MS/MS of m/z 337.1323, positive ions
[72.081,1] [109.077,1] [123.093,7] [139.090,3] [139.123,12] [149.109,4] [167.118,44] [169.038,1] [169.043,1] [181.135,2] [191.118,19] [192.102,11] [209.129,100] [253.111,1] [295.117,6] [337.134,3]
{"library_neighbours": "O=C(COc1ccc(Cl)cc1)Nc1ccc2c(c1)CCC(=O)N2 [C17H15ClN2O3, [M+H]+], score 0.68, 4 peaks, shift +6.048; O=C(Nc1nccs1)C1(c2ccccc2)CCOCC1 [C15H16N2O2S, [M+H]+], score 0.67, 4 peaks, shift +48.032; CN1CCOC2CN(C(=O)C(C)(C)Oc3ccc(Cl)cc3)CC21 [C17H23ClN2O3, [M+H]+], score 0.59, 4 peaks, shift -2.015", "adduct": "[M+H]+", "formula": "C17H21ClN2O3", "fragments": "209.129 C11H17N2O2+; 192.102 C11H14NO2+; 191.118 C11H15N2O+; 167.118 C9H15N2O+; 139.123 C8H15N2+; 123.093 C7H11N2+", "smiles": "CC(C)(Oc1ccc(Cl)cc1)C(=O)N1C2CCC1CC(=O)NC2", "instrument": "Bruker timsTOF Pro 2", "collision_energy": "20 eV", "ccs": "196.7"}
